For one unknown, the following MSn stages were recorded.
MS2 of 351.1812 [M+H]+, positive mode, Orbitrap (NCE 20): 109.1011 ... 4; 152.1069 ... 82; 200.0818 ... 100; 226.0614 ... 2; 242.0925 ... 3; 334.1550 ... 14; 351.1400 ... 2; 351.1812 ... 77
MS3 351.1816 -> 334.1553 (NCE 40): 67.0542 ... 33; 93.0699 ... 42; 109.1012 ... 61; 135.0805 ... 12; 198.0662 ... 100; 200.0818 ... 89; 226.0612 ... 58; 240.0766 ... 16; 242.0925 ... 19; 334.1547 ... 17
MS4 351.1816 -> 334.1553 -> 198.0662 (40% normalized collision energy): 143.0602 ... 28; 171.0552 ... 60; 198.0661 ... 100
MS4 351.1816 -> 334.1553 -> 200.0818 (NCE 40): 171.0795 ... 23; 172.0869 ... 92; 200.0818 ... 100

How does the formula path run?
C20H23N4O2+ -(H3N)-> C20H20N3O2+ -(C9H12O)-> C11H8N3O+
C20H23N4O2+ -(H3N)-> C20H20N3O2+ -(C9H10O)-> C11H10N3O+
Formula	C20H22N4O2
Smiles	O=C(CC1CC2CCC(C1)N2)Nc1ccc2nc(-c3ccco3)[nH]c2c1
